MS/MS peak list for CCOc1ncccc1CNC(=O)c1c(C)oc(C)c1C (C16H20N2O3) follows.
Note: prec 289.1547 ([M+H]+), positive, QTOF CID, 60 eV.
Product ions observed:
High [30-100%]: [67.0544 [C5H7+] / 80.0494 [C5H6N+] / 95.0494 [C6H7O+] / 108.0447 [C6H6NO+] / 109.0652 [C7H9O+] / 137.0603 [C8H9O2+]]
Mid [5-30%]: [65.0389 [C5H5+] / 77.0383 [C6H5+] / 78.0339 [C5H4N+] / 79.0543 [C6H7+] / 81.0696 [C6H9+] / 92.0500 [C6H6N+]]
Low [0-5%]: [96.0441 [C5H6NO+]]
